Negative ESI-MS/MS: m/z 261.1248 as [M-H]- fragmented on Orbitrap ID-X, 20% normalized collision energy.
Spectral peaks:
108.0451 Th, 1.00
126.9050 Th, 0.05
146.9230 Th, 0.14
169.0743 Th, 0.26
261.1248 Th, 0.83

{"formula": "C14H18N2O3", "precursor_ion": "C14H17N2O3-", "rdbe": "7", "smiles": "O=C(NOCc1cccnc1)C12CCCC1OCC2"}
